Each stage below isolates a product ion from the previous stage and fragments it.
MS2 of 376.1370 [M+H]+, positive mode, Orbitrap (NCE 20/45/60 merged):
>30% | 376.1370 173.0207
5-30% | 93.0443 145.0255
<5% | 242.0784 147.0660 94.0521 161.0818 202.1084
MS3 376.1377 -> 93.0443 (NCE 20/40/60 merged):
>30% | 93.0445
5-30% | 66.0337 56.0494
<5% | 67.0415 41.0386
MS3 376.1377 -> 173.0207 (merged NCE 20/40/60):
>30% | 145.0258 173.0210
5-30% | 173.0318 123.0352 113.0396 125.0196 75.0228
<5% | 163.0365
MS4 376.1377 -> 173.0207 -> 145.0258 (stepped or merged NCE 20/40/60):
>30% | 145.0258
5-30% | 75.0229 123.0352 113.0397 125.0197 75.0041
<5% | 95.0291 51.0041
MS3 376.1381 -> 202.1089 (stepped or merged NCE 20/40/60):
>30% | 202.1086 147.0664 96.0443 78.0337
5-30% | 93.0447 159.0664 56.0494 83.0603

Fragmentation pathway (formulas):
C18H17F3N5O+ -(C13H12F3N3O)-> C5H5N2+
C18H17F3N5O+ -(C10H13N5)-> C8H4F3O+ -(CO)-> C7H4F3+
C18H17F3N5O+ -(C8H5F3O)-> C10H12N5+
1. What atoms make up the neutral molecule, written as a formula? C18H16F3N5O
2. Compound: 1-{[1,2,4]TRIAZOLO[4,3-A]PYRIDIN-3-YL}-4-[4-(TRIFLUOROMETHYL)BENZOYL]PIPERAZINE
3. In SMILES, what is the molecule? O=C(c1ccc(C(F)(F)F)cc1)N1CCN(c2nnc3ccccn23)CC1
